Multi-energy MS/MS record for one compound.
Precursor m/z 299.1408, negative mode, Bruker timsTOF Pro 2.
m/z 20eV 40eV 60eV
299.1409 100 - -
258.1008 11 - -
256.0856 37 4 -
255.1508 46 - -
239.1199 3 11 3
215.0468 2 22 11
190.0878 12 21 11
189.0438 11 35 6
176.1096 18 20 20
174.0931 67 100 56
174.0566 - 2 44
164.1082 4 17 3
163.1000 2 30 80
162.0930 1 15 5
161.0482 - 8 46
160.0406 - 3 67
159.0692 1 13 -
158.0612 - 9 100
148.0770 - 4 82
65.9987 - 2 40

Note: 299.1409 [C17H19N2O3-] is the top peak at low CE, replaced by 158.0612 [C10H8NO-] once the energy is high.
- How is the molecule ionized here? [M-H]-
- Note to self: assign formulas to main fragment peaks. 258.1008 C14H14N2O3-; 256.0856 C14H12N2O3-; 255.1508 C16H19N2O-; 239.1199 C15H15N2O-; 215.0468 C11H7N2O3-; 190.0878 C11H12NO2-; 176.1096 C11H14NO-; 174.0931 C11H12NO-
- Formula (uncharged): C17H20N2O3
- Which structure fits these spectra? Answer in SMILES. Cc1cc(O)c(C(C)C)cc1NC(=O)c1conc1C1CC1
